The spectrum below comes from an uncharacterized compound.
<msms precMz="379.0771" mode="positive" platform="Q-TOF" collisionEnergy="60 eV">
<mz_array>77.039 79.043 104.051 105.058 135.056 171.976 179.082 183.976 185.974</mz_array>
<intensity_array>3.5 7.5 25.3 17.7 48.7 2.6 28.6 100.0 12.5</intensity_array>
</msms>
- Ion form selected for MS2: [M+H]+
- Neutral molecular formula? C16H19BrN4O2
- SMILES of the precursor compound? c12c(C(=O)NCCc3ccncc3Br)n[nH]c1C(C)OC(C)C2
